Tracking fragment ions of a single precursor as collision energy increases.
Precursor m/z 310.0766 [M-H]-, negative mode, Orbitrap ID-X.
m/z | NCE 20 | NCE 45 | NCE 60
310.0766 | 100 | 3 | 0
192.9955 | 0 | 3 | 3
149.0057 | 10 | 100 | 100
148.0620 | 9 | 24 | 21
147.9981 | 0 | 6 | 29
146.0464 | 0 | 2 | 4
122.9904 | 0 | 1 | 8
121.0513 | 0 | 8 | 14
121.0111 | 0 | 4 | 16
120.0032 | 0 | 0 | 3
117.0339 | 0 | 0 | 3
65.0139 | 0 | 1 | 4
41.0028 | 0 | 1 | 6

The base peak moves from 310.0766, C15H12N5OS-, at the lowest energy to 149.0057, C8H5OS-, at the highest.
Propose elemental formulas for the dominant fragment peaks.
149.0057 C8H5OS-, 148.0620 C6H6N5-, 121.0513 C5H5N4-, 121.0111 C7H5S-
Elemental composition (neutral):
C15H13N5OS
Elucidated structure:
Cn1ncc2c(NCc3cc(-c4ccoc4)cs3)ncnc21
